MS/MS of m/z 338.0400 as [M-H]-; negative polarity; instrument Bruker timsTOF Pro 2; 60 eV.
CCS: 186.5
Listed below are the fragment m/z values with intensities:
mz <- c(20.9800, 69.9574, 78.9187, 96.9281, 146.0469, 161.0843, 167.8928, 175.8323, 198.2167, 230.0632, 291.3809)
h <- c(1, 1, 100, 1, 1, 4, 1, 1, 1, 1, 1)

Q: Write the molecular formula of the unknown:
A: C15H18BrNO3
Q: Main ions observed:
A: 78.9187 Br-
Q: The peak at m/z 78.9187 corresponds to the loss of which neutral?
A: C15H17NO3
Q: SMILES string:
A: O=C(NC1CC(c2ccc(Br)cc2)C1)C1(O)CCOC1
